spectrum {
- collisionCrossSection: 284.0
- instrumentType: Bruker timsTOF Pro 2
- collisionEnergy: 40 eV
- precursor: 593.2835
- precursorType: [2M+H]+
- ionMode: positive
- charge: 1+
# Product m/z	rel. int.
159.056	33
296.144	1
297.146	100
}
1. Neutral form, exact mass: 296.1386
2. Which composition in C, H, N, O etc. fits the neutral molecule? C15H16N6O
3. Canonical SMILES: Cc1nnc2n1CCN(C(=O)c1cn3c(C)cccc3n1)C2
